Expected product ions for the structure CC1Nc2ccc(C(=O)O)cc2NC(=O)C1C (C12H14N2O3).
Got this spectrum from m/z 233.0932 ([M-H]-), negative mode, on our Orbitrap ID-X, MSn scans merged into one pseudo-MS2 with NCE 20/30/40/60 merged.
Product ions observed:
strong (>30%): 117.0456 131.0612 133.0769 189.1028
medium (5-30%): 130.0534 145.0768 233.0924
